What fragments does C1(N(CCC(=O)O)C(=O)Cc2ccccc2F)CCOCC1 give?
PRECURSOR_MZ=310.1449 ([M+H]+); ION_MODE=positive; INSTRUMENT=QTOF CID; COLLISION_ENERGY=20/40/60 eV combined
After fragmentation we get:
109.0457	100	C7H6F+
174.1133	78	C8H16NO3+
208.0777	52	C11H11FNO2+
114.0922	32	C6H12NO+
226.0885	28	C11H13FNO3+
292.1359	27	C16H19FNO3+
310.1460	15	C16H21FNO4+
166.0674	8	C9H9FNO+
102.0558	8	C4H8NO2+
90.0556	7	C3H8NO2+
168.0829	7	C9H11FNO+
250.1246	6	C14H17FNO2+
